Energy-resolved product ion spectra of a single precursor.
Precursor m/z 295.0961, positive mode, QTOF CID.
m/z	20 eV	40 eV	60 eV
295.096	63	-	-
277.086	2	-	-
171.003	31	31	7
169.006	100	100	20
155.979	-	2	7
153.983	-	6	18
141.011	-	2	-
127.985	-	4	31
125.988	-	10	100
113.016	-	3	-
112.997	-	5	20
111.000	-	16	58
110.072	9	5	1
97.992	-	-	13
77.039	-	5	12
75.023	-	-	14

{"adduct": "[M+H]+", "formula": "C13H15ClN4O2", "smiles": "CCn1cnnc1CNC(=O)c1cc(Cl)ccc1OC"}
